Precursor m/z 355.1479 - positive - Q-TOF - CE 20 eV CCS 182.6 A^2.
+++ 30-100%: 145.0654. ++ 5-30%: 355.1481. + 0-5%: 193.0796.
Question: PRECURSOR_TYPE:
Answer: [M+H]+
Question: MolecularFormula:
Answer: C20H22N2O2S
Question: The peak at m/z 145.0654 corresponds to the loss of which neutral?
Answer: C10H14N2OS
Question: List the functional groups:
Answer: amide, benzene ring, thiophene
Question: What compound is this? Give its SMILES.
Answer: O=C(c1ccc2c(c1)CCC2)N1CCCN(C(=O)c2cccs2)CC1
